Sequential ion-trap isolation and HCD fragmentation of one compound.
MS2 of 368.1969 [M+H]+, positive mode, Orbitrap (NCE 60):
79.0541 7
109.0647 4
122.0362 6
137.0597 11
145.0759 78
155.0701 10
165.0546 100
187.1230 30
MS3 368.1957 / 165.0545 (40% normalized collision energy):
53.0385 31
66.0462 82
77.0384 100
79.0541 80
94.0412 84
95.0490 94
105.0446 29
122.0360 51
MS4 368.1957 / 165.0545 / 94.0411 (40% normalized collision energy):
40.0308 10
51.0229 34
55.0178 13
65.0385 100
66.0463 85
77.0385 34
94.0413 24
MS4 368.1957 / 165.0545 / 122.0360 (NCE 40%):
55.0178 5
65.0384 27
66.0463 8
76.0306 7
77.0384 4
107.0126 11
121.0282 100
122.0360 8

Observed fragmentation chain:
C21H26N3O3+, minus C12H17N3 gives C9H9O3+, minus C3H3O2 gives C6H6O+
C21H26N3O3+, minus C12H17N3 gives C9H9O3+, minus C2H3O gives C7H6O2+
Formula: C21H25N3O3
Smiles: CCCn1c(C(C)NC(=O)c2ccc(OC)c(OC)c2)nc2ccccc21
